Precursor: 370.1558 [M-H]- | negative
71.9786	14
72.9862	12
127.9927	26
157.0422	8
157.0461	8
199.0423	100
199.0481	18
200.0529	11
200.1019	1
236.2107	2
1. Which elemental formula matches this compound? C15H25N5O4S
2. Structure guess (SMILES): CC(Sc1n[nH]c(=O)n1CC1CCCO1)C(=O)NC(=O)NC(C)(C)C
3. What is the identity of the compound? 3-tert-butyl-1-[2-({5-oxo-4-[(oxolan-2-yl)methyl]-4,5-dihydro-1H-1,2,4-triazol-3-yl}sulfanyl)propanoyl]urea
4. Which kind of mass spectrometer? Bruker timsTOF Pro 2
5. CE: 60 eV
6. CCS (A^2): 193.1
